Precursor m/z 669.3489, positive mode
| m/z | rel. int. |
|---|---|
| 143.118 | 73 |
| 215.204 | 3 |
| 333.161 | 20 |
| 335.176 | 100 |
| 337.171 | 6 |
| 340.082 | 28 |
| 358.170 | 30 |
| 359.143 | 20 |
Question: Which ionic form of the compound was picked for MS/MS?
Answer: [2M+H]+
Question: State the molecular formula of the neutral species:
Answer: C18H26N2O2S
Question: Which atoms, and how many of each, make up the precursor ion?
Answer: C36H53N4O4S2+
Question: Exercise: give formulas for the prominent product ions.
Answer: 143.118 C7H15N2O+
Question: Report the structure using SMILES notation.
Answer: CC(=O)N1CCCN(C(=O)C(Sc2ccccc2)C(C)C)CC1
Question: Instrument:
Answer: Bruker timsTOF Pro 2
Question: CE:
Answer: 40 eV
Question: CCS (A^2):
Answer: 252.0
